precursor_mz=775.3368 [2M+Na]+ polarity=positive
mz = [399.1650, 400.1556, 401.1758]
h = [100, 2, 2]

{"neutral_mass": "376.1747", "formula": "C18H24N4O5", "instrument": "Bruker timsTOF Pro 2", "collision_energy": "40 eV", "ccs": "260.6"}
